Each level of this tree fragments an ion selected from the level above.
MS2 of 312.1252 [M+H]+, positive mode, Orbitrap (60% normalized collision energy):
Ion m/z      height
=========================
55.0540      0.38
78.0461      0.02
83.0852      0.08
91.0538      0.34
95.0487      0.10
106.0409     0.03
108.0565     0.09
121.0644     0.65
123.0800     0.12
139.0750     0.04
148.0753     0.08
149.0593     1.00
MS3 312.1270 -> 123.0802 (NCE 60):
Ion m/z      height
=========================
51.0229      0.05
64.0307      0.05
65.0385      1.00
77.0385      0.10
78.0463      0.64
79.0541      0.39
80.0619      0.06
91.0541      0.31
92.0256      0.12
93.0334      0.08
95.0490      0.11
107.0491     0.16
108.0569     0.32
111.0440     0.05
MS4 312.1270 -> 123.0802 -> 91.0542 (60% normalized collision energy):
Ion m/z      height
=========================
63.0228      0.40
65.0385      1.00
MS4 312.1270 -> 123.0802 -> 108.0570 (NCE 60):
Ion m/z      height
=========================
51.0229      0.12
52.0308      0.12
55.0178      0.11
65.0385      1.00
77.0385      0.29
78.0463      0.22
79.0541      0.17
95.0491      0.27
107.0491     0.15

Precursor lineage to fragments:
C15H22NO4S+ -(C7H11NO3S)-> C8H11O+ -(CH4O)-> C7H7+
C15H22NO4S+ -(C7H11NO3S)-> C8H11O+ -(CH3)-> C7H8O+
{"formula": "C15H21NO4S", "smiles": "COc1ccc(C(=O)NS(=O)(=O)C2CCCCC2)c(C)c1"}
